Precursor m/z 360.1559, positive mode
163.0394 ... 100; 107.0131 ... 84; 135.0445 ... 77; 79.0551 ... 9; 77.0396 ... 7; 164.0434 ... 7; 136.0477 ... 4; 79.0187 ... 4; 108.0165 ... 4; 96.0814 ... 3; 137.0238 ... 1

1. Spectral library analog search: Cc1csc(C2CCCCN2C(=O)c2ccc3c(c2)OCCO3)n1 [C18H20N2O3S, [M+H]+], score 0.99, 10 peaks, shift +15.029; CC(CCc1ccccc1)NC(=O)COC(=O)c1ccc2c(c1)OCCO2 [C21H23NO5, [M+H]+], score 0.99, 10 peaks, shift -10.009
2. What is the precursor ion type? [M+H]+
3. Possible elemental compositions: C11H27ClN5O4P (-0.8 ppm), C18H21N3O5 (+1.4 ppm), C17H24F2NO3P (+6.8 ppm), C21H23ClFNO (+9.5 ppm); 71 CHNOPSFCl formulas within 10 ppm
4. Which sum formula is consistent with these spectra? C18H21N3O5
5. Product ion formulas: 163.0394 C9H7O3+, 135.0445 C8H7O2+, 107.0131 C6H3O2+, 79.0551 C6H7+, 79.0187 C5H3O+, 77.0396 C6H5+
6. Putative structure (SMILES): Cc1noc(CC2(O)CCCN(C(=O)c3ccc4c(c3)OCCO4)C2)n1
7. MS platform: Bruker timsTOF Pro 2
8. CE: 60 eV
9. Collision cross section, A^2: 184.4
